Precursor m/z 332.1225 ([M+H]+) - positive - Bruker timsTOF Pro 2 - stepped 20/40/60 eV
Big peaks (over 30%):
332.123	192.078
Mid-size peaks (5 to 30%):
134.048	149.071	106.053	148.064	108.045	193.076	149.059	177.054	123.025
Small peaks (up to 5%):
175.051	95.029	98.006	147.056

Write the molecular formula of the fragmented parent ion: C14H17F3N3O3+
m/z 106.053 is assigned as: C6H6N2+
For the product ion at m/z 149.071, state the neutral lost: C6H8F3NO2
Formula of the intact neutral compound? C14H16F3N3O3
Which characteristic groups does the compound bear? amide; alcohol; methoxy; pyridine; imidazole; trifluoromethyl
Candidate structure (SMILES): COc1ccn2c(C(=O)NC(C)(C)C(O)C(F)(F)F)cnc2c1
